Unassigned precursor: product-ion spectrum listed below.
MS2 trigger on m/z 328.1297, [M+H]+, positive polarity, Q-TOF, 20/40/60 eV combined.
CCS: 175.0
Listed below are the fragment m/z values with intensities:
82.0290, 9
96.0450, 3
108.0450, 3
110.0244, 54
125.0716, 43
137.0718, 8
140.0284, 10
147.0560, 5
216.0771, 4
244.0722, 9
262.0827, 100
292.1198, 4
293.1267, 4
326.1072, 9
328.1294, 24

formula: C17H17N3O4
smiles: Cc1ccc(O)c(NC(=O)CN2C(=O)C3C4C=CC(C4)C3C2=O)n1
name: 2-{3,5-dioxo-4-azatricyclo[5.2.1.0,2,6]dec-8-en-4-yl}-N-(3-hydroxy-6-methylpyridin-2-yl)acetamide
